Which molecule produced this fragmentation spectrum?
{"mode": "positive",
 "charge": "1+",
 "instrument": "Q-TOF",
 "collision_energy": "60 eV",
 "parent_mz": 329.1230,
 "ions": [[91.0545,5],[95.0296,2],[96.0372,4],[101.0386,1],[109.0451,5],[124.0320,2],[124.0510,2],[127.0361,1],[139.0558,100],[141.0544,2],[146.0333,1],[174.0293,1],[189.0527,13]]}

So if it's [M+H]+, the molecule itself is 329.1230 - 1.0073 = 328.1157 Da.
Mass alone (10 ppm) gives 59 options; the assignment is C14H15F3N4O2, error +3.1 ppm, RDBE 8.
What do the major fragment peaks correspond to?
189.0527 C9H8F3O+, loss of C5H8N4O
91.0545 C7H7+, loss of C7H9F3N4O2; benzyl/tropylium
Structural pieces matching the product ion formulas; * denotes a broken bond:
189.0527 *C(c1ccc(OC)cc1)C(F)(F)F
These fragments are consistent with 3-(1-methyl-1H-pyrazol-3-yl)-1-[2,2,2-trifluoro-1-(4-methoxyphenyl)ethyl]urea, C14H15F3N4O2 (C(F)(F)(F)C(NC(=O)Nc1ccn(C)n1)c1ccc(OC)cc1).
Mirror-image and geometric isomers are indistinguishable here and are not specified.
